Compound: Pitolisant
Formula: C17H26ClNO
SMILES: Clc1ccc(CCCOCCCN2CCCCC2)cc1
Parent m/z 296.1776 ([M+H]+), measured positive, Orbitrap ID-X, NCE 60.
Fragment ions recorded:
mz,intensity
55.0541,43
70.0649,83
84.0806,26
98.0962,999
125.0151,146
126.1276,118
